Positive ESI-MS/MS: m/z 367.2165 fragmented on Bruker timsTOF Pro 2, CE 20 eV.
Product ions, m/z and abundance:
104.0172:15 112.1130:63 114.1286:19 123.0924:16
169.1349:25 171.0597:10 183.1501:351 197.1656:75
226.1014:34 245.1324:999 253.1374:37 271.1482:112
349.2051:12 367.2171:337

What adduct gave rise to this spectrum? [M+H]+
State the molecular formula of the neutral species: C18H30N4O2S
Give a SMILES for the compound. CCn1cc(C2CS(=O)CCN2CC(=O)N2C(C)CCCC2C)cn1
